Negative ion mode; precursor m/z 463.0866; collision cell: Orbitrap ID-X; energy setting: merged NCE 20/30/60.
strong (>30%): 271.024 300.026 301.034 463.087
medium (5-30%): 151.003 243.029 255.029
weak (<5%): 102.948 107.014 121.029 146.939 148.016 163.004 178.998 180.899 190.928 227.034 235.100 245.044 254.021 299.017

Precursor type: [M-H]-. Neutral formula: C21H20O12. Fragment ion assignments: 301.034 C15H9O7-; 300.026 C15H8O7-; 271.024 C14H7O6-; 255.029 C14H7O5-; 151.003 C7H3O4-. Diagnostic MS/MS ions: 151.003 = flavonoid A-ring RDA ion (1,3A-). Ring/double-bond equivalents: 12. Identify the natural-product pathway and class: Shikimates and Phenylpropanoids > Flavonoids. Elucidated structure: O=c1c(OC2OC(CO)C(O)C(O)C2O)c(-c2ccc(O)c(O)c2)oc2cc(O)cc(O)c12. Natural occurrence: Hypericum perforatum, Malus pumila, Malus domestica, Crataegus monogyna, among others.
